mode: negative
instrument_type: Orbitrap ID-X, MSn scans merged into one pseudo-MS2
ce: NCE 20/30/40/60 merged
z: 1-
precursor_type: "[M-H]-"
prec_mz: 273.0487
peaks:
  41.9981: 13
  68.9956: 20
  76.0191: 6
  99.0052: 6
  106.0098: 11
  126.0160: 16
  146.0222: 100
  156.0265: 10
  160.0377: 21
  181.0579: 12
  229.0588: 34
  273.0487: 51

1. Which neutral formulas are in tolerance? C11H9F3N2O3 (-2.0 ppm), C7H16FN2O4PS (+2.7 ppm), C6H12F2N4O4S (+4.5 ppm); 23 CHNOPSFCl formulas within 5 ppm
2. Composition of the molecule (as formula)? C11H9F3N2O3
3. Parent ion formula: C11H8F3N2O3-
4. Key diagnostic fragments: 41.9981 = cyanate
5. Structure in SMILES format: O=C(NC1(C(=O)O)CC1)c1ccc(C(F)(F)F)cn1
6. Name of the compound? 1-[5-(trifluoromethyl)pyridine-2-amido]cyclopropane-1-carboxylic acid
